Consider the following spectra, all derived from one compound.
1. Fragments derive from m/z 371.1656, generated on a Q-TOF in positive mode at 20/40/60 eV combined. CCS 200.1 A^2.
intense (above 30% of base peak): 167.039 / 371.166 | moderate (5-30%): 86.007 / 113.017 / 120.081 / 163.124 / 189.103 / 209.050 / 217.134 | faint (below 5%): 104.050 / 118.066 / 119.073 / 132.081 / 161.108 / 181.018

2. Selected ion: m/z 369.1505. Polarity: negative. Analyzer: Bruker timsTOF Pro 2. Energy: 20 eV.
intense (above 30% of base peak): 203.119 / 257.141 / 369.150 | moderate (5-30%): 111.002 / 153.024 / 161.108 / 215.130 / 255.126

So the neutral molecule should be 370.1583 from 371.1656 as [M+H]+, 370.1578 from 369.1505 as [M-H]-.
- Molecular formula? C18H22N6OS
- Exercise: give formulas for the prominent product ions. from the [M+H]+ precursor, 217.134 C13H17N2O+, 209.050 C8H9N4OS+, 167.039 C6H7N4S+, 163.124 C10H15N2+, 120.081 C8H10N+
- Propose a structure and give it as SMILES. c1cccc(N2CCN(C(=O)CCNc3nn4cc(C)nc4s3)CC2)c1
- Common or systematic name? 3-({6-methylimidazo[2,1-b][1,3,4]thiadiazol-2-yl}amino)-1-(4-phenylpiperazin-1-yl)propan-1-one
